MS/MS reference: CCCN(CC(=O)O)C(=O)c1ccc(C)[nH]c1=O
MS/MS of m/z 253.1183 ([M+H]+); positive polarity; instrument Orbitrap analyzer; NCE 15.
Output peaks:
	72.081,0.23 (C4H10N+)
	136.039,0.08 (C7H6NO2+)
	154.050,1.00
	207.113,0.07 (C11H15N2O2+)
	235.108,0.11 (C12H15N2O3+)
	253.118,0.09 (C12H17N2O4+)
